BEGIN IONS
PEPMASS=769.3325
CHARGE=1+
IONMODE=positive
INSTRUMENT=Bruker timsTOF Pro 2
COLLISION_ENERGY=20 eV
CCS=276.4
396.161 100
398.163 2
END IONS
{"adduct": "[2M+Na]+", "formula": "C21H27NO3S", "precursor_ion": "C42H54N2NaO6S2+", "fragments": "396.161 C21H27NNaO3S+", "rdbe": "9"}
